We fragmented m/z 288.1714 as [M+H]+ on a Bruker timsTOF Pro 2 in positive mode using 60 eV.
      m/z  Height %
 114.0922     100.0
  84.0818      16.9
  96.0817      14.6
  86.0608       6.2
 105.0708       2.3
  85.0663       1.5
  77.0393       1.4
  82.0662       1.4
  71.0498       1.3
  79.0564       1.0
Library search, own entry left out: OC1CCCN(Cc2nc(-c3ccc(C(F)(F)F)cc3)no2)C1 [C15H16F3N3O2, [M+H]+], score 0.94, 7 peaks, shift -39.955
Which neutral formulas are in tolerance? C9H21N9S (+0.2 ppm), C11H24F3N3S (-0.6 ppm), C13H22FN3O3 (-1.4 ppm), C16H21N3O2 (+2.6 ppm), C13H25N3O2S (-9.1 ppm); 14 CHNOPSFCl formulas within 10 ppm
What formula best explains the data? C16H21N3O2
Write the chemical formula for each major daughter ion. 114.0922 C6H12NO+; 96.0817 C6H10N+; 84.0818 C5H10N+
Give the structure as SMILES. Cc1ccccc1Cc1noc(CN2CCCC(O)C2)n1
